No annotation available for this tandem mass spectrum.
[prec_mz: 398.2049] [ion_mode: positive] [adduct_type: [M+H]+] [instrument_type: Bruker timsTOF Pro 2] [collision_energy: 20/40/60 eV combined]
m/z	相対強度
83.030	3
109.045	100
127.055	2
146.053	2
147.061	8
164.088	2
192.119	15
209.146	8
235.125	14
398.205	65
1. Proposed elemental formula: C23H25F2N3O
2. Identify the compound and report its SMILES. O=C(NC1CCN(Cc2ccc(F)cc2)CC1)NC1C2Cc3cc(F)ccc3C21
